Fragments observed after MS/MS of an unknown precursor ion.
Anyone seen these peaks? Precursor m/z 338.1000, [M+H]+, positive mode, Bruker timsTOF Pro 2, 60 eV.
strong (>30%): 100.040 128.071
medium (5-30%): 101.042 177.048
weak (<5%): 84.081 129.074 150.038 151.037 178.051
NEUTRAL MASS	337.0919
PRECURSOR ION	C15H20N3O2S2+
FRAGMENTS	177.048 C9H9N2S+, 128.071 C6H10NO2+, 100.040 C4H6NO2+
FORMULA	C15H19N3O2S2
RDBE	8
GROUPS	carbamate, thioether, thiophene, pyrimidine
SMILES	C(CCN1CCOC1=O)Sc1nc(C)nc2sc(C)c(C)c12
